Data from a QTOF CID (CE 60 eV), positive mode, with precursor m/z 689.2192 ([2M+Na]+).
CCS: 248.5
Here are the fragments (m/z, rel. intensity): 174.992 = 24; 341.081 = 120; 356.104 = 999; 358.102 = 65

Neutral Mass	333.1147
Formula	C16H19N3O3S
Precursor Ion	C32H38N6NaO6S2+
Fragments	356.104 C16H19N3NaO3S+
Smiles	COc1ccc(OC)c(C(C)NC(=O)CSc2ncccn2)c1
